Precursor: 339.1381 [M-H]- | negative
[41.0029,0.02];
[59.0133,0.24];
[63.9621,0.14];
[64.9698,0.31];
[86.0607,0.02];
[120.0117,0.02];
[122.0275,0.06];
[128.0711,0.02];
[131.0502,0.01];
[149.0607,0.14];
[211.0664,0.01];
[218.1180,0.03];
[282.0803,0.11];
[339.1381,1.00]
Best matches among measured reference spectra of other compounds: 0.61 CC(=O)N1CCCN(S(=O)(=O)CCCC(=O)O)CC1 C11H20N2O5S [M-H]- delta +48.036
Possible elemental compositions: C16H24N2O4S (-0.9 ppm), C9H24N8O2S2 (-2.9 ppm), C17H25FN2S2 (+3.1 ppm), C15H22FN4O2P (-3.1 ppm), C22H19F3 (+4.4 ppm); 31 CHNOPSFCl formulas within 5 ppm
Based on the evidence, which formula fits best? C16H24N2O4S
SMILES: C1CN(C(=O)CCc2ccc(S(=O)(=O)NCCC)cc2)CCO1
Instrument: Orbitrap ID-X, MSn scans merged into one pseudo-MS2
Energy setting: NCE 20/40/60 merged
